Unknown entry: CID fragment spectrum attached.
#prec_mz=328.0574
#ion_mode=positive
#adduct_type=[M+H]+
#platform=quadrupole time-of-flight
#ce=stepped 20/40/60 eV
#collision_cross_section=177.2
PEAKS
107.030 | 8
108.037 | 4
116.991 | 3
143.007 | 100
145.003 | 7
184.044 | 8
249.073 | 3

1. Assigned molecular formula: C15H15ClFNO2S
2. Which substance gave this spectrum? N-[(4-chloro-3-fluorophenyl)methyl]-3-methanesulfonyl-4-methylaniline
3. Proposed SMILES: Cc1ccc(NCc2ccc(Cl)c(F)c2)cc1S(C)(=O)=O
